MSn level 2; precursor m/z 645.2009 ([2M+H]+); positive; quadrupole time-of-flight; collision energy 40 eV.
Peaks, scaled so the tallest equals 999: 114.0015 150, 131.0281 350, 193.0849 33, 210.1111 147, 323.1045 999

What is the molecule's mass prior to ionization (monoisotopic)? 322.0963. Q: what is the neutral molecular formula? C13H17F3N2O2S. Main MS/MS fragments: 210.1111 C9H15F3NO+. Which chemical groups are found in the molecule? amide; thiazole; trifluoromethyl. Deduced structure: O=C(CC1CCC(C(F)(F)F)CC1)NCc1csc(=O)[nH]1.
